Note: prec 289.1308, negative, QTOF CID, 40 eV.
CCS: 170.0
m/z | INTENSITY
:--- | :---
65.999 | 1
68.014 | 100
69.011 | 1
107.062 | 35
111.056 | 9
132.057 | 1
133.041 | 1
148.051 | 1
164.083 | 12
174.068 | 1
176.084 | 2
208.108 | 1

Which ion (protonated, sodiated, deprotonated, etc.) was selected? [M-H]-
Neutral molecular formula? C14H18N4O3
Proposed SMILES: CC1Cc2c(C(=O)N(C)Cc3ccon3)n[nH]c2C(C)O1
State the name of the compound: rac-(5R,7S)-N,5,7-trimethyl-N-[(1,2-oxazol-3-yl)methyl]-1H,4H,5H,7H-pyrano[3,4-c]pyrazole-3-carboxamide
